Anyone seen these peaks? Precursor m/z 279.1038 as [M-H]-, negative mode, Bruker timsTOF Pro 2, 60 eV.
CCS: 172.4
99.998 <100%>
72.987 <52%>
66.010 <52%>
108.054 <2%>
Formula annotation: C11H16N6OS. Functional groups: urea; pyrazole. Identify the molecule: 3-[3,5-dimethyl-1-(propan-2-yl)-1H-pyrazol-4-yl]-1-(1,3,4-thiadiazol-2-yl)urea. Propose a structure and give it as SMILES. Cc1nn(C(C)C)c(C)c1NC(=O)Nc1nncs1.
